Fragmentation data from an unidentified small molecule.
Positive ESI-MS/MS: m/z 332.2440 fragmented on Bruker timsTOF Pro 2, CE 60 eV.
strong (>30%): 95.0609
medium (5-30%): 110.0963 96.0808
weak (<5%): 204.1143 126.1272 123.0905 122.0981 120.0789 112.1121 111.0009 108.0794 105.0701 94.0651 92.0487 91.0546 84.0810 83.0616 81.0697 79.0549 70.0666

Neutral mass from [M+H]+: 332.2440 - 1.0073 = 331.2367 Da.
8 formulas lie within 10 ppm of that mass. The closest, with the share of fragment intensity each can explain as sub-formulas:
C18H29N5O -1.5 ppm, 94%
C15H30FN5O2 -4.9 ppm, 90%
C16H34N3O2P -6.5 ppm, 90%
C18H34FNOS +6.7 ppm, 23%
C17H34ClN3O -7.0 ppm, 21%
Most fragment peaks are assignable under C18H29N5O, so it is kept (-1.5 ppm, RDBE 7).
Here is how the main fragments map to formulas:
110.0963 C7H12N+, loss of C11H18N4O
96.0808 C6H10N+, loss of C12H20N4O
95.0609 C5H7N2+, loss of C13H23N3O
91.0546 C7H7+, loss of C11H23N5O
84.0810 C5H10N+, loss of C13H20N4O; tetrahydropyridinium (piperidine type)
81.0697 C6H9+, loss of C12H21N5O
70.0666 C4H8N+, loss of C14H22N4O
Possible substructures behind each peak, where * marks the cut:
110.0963 *C1CC12CCNCC2
96.0808 *CC1(*)CCNCC1
95.0609 *Cc1nccn1C
84.0810 *CC1(N)CCC1
Pretty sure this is Cn1ccnc1CN(C(=O)CC1(N)CCC1)C1CC12CCNCC2 - formula checks out as C18H29N5O.
